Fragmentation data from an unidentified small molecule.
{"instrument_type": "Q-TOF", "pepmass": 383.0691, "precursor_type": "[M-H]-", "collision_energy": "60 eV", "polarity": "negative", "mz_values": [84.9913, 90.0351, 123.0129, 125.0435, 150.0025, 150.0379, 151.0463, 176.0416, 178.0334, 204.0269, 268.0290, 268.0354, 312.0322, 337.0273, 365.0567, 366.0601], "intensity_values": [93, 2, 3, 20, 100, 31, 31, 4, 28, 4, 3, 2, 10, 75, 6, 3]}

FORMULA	C17H15F3N2O3S
SMILES	NC(=O)c1c(NC(=O)c2ccc(OC(F)(F)F)cc2)sc2c1CCCC2
